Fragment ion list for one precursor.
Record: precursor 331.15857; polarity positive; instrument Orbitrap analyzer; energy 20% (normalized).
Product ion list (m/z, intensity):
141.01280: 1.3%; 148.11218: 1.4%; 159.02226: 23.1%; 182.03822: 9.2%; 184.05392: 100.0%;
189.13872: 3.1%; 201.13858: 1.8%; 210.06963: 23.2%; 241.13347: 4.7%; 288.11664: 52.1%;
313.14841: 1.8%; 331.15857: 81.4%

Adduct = [M+H]+
Fragments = 288.11664 C15H18N3OS+; 210.06963 C9H12N3OS+; 189.13872 C12H17N2+; 184.05392 C7H10N3OS+; 182.03822 C7H8N3OS+
Formula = C17H22N4OS
Rdbe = 9
Groups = amide, aniline nitrogen, benzene ring, piperazine, thiazole
Smiles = C1CN(c2cccc(C)c2C)CCN1C(=O)c1csc(NC)n1
